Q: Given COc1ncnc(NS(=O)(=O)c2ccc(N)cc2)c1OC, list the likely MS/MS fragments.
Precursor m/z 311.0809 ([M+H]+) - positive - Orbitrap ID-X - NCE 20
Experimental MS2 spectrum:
mz[92.0496] = 5; mz[108.0444] = 12; mz[140.0455] = 4; mz[154.0612] = 3; mz[155.0690] = 3; mz[156.0115] = 100; mz[156.0769] = 12; mz[245.1036] = 5; mz[311.0812] = 24
